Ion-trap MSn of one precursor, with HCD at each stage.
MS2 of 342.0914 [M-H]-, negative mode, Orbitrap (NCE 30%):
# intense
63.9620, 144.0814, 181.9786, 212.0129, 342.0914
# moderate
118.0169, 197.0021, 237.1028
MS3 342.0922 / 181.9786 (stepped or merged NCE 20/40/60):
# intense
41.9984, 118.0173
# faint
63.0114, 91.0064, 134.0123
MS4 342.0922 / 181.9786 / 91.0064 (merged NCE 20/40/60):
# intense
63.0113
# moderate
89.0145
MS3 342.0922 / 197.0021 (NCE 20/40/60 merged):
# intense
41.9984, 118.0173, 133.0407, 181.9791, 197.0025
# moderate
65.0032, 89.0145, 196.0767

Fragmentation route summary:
C17H16N3O3S-, minus C11H14N gives C6H2N2O3S-
C17H16N3O3S-, minus C10H11N gives C7H5N2O3S-
MolecularFormula: C17H17N3O3S. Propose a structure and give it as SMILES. Cc1ccc2c(c1)CCC2NS(=O)(=O)c1cnc2onc(C)c2c1.
